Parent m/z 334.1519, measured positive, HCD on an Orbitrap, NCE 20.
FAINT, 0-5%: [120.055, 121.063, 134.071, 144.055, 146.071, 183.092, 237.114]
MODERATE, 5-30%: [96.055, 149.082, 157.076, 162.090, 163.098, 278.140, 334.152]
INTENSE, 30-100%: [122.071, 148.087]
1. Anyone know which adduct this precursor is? [M+H]+
2. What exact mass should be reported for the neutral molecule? 333.1450
3. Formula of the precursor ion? C16H16N9+
4. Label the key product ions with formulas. 163.098 C8H11N4+, 162.090 C8H10N4+, 149.082 C7H9N4+, 148.087 C8H10N3+, 134.071 C7H8N3+, 122.071 C6H8N3+, 121.063 C6H7N3+, 96.055 C4H6N3+
5. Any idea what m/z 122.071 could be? C6H8N3+
6. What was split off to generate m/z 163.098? C8H5N5
7. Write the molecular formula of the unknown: C16H15N9
8. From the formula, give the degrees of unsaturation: 14
9. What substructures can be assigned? benzene ring, piperazine, pyrimidine
10. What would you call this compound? 2-(4-{[1,2,3,4]TETRAZOLO[5,1-A]PHTHALAZIN-6-YL}PIPERAZIN-1-YL)PYRIMIDINE
11. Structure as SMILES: c1cnc(N2CCN(c3nn4nnnc4c4ccccc34)CC2)nc1
